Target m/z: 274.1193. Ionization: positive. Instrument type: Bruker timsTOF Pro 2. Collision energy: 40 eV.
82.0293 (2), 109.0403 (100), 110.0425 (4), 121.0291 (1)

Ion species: [M+H]+
Exact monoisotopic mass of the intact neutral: 273.1113
Neutral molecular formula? C14H15N3O3
Calculated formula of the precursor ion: C14H16N3O3+
Interpreted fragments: 109.0403 C5H5N2O+
Inferred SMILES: N(CC1COc2ccccc2O1)C(=O)c1cnn(C)c1
